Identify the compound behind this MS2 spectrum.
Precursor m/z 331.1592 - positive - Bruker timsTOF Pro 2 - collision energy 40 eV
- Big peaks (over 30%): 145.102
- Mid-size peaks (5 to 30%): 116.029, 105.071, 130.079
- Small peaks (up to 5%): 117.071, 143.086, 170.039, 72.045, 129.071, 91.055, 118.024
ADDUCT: [M+H]+
PRECURSOR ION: C17H23N4OS+
FORMULA: C17H22N4OS
RDBE: 9
SMILES: Cc1ccc2c(c1)C(NC(=O)CCSc1nnc(C)[nH]1)C(C)C2
